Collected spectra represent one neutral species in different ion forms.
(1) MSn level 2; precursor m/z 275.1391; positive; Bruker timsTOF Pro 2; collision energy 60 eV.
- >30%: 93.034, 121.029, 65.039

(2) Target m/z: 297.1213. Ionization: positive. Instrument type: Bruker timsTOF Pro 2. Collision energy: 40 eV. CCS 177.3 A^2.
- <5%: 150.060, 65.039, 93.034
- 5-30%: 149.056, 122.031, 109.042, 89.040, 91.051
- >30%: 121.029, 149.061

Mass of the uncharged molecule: 274.1318 from 275.1391 as [M+H]+; 274.1321 from 297.1213 as [M+Na]+.
{"formula": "C15H18N2O3", "fragments": "from the [M+Na]+ precursor, 149.061 C9H9O2+; 121.029 C7H5O2+; 109.042 C5H5N2O+; 89.040 C7H5+; 65.039 C5H5+", "smiles": "C(C)Oc1ccc(C(=O)N(C)Cc2cc(C)on2)cc1", "name": "4-ethoxy-N-methyl-N-[(5-methyl-1,2-oxazol-3-yl)methyl]benzamide"}
